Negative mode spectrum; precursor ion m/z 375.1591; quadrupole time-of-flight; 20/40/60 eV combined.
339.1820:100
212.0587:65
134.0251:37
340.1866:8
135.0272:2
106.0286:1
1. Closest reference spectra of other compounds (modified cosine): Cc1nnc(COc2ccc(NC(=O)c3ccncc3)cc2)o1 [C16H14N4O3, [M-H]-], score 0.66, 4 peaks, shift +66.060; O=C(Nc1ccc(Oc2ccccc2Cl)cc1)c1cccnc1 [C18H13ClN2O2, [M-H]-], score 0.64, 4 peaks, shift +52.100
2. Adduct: [M+Cl]-
3. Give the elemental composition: C19H24N4O2
4. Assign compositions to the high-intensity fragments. 339.1820 C19H23N4O2-; 134.0251 C7H4NO2-
5. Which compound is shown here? N-{4-[2-(4-methylpiperazin-1-yl)ethoxy]phenyl}pyridine-4-carboxamide
6. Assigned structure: CN1CCN(CCOc2ccc(NC(=O)c3ccncc3)cc2)CC1
